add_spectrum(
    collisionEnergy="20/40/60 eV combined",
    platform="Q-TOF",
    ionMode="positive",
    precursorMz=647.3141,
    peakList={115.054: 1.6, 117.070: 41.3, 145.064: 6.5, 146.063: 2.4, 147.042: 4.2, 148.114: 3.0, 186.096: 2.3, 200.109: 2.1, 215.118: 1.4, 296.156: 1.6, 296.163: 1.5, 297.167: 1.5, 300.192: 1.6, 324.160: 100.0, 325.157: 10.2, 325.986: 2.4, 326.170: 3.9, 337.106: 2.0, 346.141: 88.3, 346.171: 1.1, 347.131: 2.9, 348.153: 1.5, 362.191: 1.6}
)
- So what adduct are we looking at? [2M+H]+
- So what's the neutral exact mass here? 323.1521
- Anyone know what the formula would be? C20H21NO3
- Annotate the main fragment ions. 324.160 C20H22NO3+; 148.114 C10H14N+; 117.070 C9H9+
- Notes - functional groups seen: amide; benzene ring
- Name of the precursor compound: N-[(2,3-dihydro-1,4-benzodioxin-2-yl)methyl]-N-methyl-1-phenylcyclopropane-1-carboxamide
- Structure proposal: C1CC1(C(=O)N(C)CC1COc2ccccc2O1)c1ccccc1
